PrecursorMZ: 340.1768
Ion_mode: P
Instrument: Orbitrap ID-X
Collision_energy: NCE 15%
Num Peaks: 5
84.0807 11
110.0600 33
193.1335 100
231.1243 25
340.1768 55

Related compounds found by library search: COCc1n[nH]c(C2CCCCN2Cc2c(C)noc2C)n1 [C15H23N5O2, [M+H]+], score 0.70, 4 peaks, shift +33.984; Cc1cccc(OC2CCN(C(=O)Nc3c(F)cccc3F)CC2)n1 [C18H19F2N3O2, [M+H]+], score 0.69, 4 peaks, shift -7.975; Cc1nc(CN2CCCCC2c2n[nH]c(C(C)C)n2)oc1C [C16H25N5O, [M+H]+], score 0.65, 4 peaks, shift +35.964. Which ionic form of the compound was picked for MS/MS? [M+H]+. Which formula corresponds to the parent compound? C18H21N5O2. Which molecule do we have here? 3-(5-{1-[(3,5-DIMETHYL-1,2-OXAZOL-4-YL)METHYL]PIPERIDIN-2-YL}-1,2,4-OXADIAZOL-3-YL)PYRIDINE. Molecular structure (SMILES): Cc1noc(C)c1CN1CCCCC1c1nc(-c2cccnc2)no1.
